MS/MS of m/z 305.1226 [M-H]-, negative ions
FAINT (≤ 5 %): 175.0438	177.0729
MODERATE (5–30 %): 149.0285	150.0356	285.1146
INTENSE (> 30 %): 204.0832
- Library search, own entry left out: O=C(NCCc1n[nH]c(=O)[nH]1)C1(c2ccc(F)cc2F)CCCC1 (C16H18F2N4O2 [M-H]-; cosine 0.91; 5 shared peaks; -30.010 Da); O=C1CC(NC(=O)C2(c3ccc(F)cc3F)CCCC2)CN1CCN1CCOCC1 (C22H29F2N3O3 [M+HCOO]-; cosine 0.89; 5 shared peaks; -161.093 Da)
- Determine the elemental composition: C15H16F2N4O
- SMILES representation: O=C(NCc1nnc[nH]1)C1(c2ccc(F)cc2F)CCCC1
- Record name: 1-(2,4-difluorophenyl)-N-[(4H-1,2,4-triazol-3-yl)methyl]cyclopentane-1-carboxamide
- Instrument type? Bruker timsTOF Pro 2
- Energy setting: 20/40/60 eV combined
- CCS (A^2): 174.6
